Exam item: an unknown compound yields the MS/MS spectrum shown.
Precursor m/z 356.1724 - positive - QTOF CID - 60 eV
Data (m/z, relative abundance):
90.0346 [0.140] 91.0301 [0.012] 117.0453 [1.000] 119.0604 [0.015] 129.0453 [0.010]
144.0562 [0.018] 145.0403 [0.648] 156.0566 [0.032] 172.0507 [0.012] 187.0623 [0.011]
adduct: [M+H]+
formula: C18H21N5O3
smiles: CCCCc1nc(NC(=O)c2ccc3nccn3c2)c(C(=O)OCC)[nH]1
